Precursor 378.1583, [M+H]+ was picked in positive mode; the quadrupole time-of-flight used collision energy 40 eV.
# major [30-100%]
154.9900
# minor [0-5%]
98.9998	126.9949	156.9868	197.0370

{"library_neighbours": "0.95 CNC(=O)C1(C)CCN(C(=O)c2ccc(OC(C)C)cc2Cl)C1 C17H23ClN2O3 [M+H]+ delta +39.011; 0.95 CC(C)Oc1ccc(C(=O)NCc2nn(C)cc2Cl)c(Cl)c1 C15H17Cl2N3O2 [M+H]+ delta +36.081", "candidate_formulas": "C10H17F6N9 (-0.2 ppm), C19H24ClN3O3 (+1.1 ppm), C14H24FN5O4S (-6.0 ppm), C10H25FN5O7P (+9.2 ppm); 95 CHNOPSFCl formulas within 10 ppm", "formula": "C19H24ClN3O3", "fragments": "197.0370 C10H10ClO2+, 154.9900 C7H4ClO2+", "smiles": "Cn1cc(C2OCCC2NC(=O)c2ccc(OC(C)C)cc2Cl)c(C)n1"}
